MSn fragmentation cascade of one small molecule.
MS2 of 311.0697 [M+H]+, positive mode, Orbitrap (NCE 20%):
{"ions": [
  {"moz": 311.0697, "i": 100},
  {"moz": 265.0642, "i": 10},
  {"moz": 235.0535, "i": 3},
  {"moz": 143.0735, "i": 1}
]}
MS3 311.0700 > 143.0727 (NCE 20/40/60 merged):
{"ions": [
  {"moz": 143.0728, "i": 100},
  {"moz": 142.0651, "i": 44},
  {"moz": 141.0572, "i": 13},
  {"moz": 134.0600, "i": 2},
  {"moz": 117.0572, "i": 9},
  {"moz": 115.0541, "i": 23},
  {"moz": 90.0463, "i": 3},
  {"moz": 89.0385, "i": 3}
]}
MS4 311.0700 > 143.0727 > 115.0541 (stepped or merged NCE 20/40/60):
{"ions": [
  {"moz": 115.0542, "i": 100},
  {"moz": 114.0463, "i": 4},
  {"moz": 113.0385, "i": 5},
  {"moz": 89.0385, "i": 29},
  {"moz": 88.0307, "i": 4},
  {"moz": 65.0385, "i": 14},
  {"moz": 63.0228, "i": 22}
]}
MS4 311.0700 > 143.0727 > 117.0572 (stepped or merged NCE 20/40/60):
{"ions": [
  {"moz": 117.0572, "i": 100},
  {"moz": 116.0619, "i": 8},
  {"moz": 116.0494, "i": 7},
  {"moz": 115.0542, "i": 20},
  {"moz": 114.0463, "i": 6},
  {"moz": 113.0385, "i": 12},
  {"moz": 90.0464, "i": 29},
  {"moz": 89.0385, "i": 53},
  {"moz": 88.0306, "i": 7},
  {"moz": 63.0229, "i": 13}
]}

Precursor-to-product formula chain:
C13H15N2O5S+ -(C3H6NO5S)-> C10H9N+ -(CH2N)-> C9H7+
C13H15N2O5S+ -(C3H6NO5S)-> C10H9N+ -(C2H2)-> C8H7N+
Q: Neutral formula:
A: C13H14N2O5S
Q: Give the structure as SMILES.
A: Cc1ccc(S(=O)(=O)NCC(O)C(=O)O)c2cccnc12
Q: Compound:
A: (2S)-2-hydroxy-3-(8-methylquinoline-5-sulfonamido)propanoic acid
